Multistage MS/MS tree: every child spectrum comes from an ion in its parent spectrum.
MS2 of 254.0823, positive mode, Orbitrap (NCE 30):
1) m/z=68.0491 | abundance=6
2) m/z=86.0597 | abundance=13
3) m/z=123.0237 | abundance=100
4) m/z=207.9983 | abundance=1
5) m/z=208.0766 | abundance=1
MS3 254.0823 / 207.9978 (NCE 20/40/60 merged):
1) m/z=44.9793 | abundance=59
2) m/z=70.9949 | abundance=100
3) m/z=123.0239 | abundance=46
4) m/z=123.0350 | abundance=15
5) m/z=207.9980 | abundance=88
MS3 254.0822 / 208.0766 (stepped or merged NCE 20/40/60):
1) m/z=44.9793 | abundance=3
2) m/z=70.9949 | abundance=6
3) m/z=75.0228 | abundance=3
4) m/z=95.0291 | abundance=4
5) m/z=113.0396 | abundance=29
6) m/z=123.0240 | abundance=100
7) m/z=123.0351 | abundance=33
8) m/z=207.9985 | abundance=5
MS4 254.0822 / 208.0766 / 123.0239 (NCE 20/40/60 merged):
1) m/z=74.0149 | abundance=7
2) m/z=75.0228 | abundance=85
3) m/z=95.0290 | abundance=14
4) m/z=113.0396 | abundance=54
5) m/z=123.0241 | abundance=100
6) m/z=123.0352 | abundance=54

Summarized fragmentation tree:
C12H13FNO4+, minus CH2O2 gives C11H11FNO2+, minus C4H7NO gives C7H4FO+
{"adduct": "[M+H]+", "formula": "C12H12FNO4", "smiles": "O=C(O)C1CC(O)CN1C(=O)c1ccc(F)cc1"}
